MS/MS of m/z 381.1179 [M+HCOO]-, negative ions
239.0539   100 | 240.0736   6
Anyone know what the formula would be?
C16H15F3N4O
Ion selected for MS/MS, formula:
C17H16F3N4O3-
Any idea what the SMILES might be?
OC12CCN(c3cc(C(F)(F)F)nc(-c4ccncc4)n3)CC1C2
Instrument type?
Bruker timsTOF Pro 2
CE:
40 eV
CCS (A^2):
189.0
